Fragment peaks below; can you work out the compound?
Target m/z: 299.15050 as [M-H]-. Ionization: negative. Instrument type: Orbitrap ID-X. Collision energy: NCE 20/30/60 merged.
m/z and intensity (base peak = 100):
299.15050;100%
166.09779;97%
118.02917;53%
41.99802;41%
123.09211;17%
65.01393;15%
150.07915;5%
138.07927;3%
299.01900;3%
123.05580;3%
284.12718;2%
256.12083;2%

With [M-H]- as the ion type, we get M = 299.15050 + 1.0073 = 300.1578.
Accurate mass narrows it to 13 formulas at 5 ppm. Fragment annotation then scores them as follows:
C8H24N6O4S -0.7 ppm, 17%
C11H20F4N4O +1.5 ppm, 26%
C9H17FN10O +2.3 ppm, 98%
C16H20N4O2 -2.8 ppm, 100%
C8H22ClFN8O -3.8 ppm, 22%
Tie-break: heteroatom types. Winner C16H20N4O2 (-2.8 ppm, RDBE 9); runner-up C9H17FN10O needs more element kinds.
Observed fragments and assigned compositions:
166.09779 C8H12N3O-, loss of C8H7NO
150.07915 C8H10N2O-, loss of C8H9N2O
123.09211 C7H11N2-, loss of C9H8N2O2
118.02917 C7H4NO-, loss of C9H15N3O
65.01393 C3HN2-, loss of C13H18N2O2
41.99802 CNO-, loss of C15H19N3O; cyanate
Hence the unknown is COc1ccc(C=NNC(=O)c2cc(C(C)(C)C)[nH]n2)cc1, corresponding to C16H20N4O2.
